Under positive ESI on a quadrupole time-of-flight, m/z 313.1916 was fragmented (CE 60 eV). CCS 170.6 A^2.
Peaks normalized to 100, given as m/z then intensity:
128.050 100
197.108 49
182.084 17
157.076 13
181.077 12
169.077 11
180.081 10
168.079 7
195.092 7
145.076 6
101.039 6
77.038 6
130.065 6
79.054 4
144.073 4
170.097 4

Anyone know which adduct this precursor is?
[M+H]+
Monoisotopic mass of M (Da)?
312.1838
Candidate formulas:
C14H27F3N2S (-1.2 ppm), C19H24N2O2 (+1.7 ppm), C17H29O3P (-3.5 ppm), C9H25FN8OS (-4.1 ppm), C12H29N2O5P (+9.3 ppm); 26 CHNOPSFCl formulas within 10 ppm
Which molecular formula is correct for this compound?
C19H24N2O2
What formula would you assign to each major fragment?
197.108 C13H13N2+, 182.084 C12H10N2+, 181.077 C12H9N2+, 157.076 C10H9N2+, 128.050 C9H6N+
Predicted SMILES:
CC1(O)CCOCC1C1CCCN1c1ccc2ccccc2n1
